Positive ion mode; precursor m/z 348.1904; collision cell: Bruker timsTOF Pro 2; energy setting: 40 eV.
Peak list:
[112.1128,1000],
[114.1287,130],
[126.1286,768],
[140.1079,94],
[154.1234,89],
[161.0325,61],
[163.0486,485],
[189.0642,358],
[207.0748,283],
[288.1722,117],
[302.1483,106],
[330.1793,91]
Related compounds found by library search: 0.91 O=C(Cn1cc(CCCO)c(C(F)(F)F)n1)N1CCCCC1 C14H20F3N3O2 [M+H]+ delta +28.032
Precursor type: [M+H]+
Which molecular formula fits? C16H24F3N3O2
Compound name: 1-(3,5-dimethylpiperidin-1-yl)-2-[4-(3-hydroxypropyl)-3-(trifluoromethyl)-1H-pyrazol-1-yl]ethan-1-one
Predicted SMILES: n1(CC(=O)N2CC(C)CC(C)C2)cc(CCCO)c(C(F)(F)F)n1
